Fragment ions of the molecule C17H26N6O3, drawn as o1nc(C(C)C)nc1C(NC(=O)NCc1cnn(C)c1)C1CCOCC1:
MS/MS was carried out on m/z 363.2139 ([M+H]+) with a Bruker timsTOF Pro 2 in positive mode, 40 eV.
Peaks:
s (> 30 %): m/z 95.061
m (5–30 %): m/z 83.060 / 97.065 / 114.091
w (≤ 5 %): m/z 138.066
CCS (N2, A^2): 187.9
